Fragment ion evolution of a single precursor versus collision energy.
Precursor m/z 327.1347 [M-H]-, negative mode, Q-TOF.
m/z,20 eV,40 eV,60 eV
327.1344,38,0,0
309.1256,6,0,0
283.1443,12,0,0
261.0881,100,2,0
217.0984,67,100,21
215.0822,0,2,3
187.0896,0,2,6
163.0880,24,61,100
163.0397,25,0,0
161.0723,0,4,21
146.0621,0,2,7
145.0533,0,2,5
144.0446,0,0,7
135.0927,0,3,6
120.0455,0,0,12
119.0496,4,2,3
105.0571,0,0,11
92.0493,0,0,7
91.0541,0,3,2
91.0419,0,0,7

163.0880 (C9H11N2O-) becomes the base peak at high energy, while 261.0881 (C13H13N2O4-) holds that role at low energy.
formula: C18H20N2O4
smiles: C(=O)(Nc1cccc(C(=O)N(C)C)c1)C1C2C=CC(C2)C1C(=O)O
